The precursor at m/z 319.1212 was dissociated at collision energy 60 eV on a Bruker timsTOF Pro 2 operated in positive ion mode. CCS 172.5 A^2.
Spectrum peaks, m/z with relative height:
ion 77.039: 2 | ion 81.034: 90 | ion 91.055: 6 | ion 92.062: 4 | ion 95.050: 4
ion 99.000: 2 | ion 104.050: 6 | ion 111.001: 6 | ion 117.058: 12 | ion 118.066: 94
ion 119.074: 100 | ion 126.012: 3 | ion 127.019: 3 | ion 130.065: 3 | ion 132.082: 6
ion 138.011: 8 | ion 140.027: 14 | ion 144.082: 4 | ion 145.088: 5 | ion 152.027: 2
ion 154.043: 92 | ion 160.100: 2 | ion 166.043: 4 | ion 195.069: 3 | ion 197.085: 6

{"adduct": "[M+H]+", "neutral_mass": "318.1135", "precursor_ion": "C17H20ClN2O2+", "formula": "C17H19ClN2O2", "smiles": "O=C(CCc1ccco1)N1CCN(c2ccc(Cl)cc2)CC1"}
